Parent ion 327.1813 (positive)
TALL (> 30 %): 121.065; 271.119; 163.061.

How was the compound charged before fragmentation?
[M+H]+
Formulas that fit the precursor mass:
C14H27FO7 (-0.2 ppm), C18H22N4O2 (-0.8 ppm), C10H24ClFN8O (-1.7 ppm), C13H25F3N4S (-3.6 ppm), C12H28Cl2N6 (-3.8 ppm); 17 CHNOPSFCl formulas within 5 ppm
Molecular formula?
C18H22N4O2
Peak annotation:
271.119 C14H15N4O2+, 163.061 C7H7N4O+, 121.065 C8H9O+
Proposed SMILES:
c1(OC)cccc(Cn2nc(C)c3cnn(C(C)(C)C)c3c2=O)c1
Which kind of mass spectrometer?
Orbitrap ID-X
Energy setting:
30% (normalized)
